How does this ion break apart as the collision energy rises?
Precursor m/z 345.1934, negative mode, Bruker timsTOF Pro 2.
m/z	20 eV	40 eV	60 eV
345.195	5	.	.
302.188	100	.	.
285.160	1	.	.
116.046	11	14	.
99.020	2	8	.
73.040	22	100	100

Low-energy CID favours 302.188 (C17H24N3O2-), whereas high-energy CID favours 73.040 (C2H5N2O-).
Which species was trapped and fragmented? [M-H]-. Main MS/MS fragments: 302.188 C17H24N3O2-; 116.046 C3H6N3O2-; 73.040 C2H5N2O-. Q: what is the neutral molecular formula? C18H26N4O3. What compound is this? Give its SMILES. Cc1ccccc1C1(CNC(=O)NC(C(N)=O)C(N)=O)CCCCC1.
